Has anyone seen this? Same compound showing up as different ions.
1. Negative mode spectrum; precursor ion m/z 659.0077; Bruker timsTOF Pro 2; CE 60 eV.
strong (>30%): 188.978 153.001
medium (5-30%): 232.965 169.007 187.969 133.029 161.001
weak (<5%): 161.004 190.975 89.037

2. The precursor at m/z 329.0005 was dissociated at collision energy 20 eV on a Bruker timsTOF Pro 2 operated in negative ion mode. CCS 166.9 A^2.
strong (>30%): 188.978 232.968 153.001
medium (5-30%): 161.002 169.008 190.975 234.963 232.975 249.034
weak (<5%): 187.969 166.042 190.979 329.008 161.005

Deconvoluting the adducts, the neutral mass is 330.0075 from 659.0077 as [2M-H]-, 330.0078 from 329.0005 as [M-H]-.
Molecular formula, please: C12H11ClN2O5S. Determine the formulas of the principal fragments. from the [M-H]- precursor, 249.034 C11H9N2O3S-, 232.968 C8H6ClO4S-, 188.978 C7H6ClO2S-, 161.002 C4H5N2O3S-, 153.001 C7H5O2S-. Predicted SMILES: Cc1oncc1NS(=O)(=O)c1cc(Cl)c(C)c(C(=O)O)c1.
